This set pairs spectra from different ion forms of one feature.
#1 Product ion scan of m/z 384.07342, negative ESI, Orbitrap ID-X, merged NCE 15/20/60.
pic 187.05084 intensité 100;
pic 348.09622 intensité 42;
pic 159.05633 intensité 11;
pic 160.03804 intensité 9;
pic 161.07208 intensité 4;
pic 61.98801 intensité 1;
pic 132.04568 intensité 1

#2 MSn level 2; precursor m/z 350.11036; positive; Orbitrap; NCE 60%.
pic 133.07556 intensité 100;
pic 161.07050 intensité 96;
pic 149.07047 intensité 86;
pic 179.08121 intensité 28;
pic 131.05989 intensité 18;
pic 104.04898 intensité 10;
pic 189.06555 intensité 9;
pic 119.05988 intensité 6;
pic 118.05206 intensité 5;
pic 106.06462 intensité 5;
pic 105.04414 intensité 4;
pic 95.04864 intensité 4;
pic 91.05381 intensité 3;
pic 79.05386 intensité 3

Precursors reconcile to 349.1040 from 384.07342 as [M+Cl]-, 349.1031 from 350.11036 as [M+H]+.
1. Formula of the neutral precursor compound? C17H14F3N3O2
2. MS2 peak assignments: from the [M+Cl]- precursor, 348.09622 C17H13F3N3O2-, 161.07208 C9H9N2O-, 160.03804 C7H5F3N-, 159.05633 C9H7N2O-
3. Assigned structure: c1cccc(C(F)(F)F)c1NC(=O)Cn1c(C)cc(C)c(C#N)c1=O
